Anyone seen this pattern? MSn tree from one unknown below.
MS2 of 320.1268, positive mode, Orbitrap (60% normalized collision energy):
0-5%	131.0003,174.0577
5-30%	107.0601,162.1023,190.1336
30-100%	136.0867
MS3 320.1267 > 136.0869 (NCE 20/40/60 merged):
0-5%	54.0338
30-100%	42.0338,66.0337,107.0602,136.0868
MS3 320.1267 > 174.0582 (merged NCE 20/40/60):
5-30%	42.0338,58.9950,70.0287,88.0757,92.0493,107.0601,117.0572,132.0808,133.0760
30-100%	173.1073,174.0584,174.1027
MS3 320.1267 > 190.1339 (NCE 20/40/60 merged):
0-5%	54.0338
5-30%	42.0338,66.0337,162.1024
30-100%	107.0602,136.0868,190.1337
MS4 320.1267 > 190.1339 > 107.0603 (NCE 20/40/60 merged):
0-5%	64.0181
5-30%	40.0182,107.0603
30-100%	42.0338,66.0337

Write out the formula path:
C15H19ClN5O+ -(C8H9ClN2O)-> C7H10N3+
C15H19ClN5O+ -(C4H3ClN2O)-> C11H16N3+ -(C5H9N)-> C6H7N2+
Question: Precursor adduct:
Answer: [M+H]+
Question: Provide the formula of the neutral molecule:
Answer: C15H18ClN5O
Question: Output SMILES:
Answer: Cc1cc(N2CCC(Oc3ncc(Cl)cn3)CC2)nc(C)n1
